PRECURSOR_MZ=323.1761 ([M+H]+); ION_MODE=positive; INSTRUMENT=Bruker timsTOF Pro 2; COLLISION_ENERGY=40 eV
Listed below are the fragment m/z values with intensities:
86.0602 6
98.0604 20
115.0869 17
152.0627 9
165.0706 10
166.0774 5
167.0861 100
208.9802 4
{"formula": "C20H22N2O2", "smiles": "NC(=O)C1CCN(C(=O)CC(c2ccccc2)c2ccccc2)C1"}
